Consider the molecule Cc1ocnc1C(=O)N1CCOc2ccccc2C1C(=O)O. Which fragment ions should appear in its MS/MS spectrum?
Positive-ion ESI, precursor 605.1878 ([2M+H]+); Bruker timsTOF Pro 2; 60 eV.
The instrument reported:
Mz = { 109.039, 110.024, 128.034, 133.030, 148.076, 153.066, 257.092 };
height = { 7, 49, 3, 4, 19, 100, 71 };
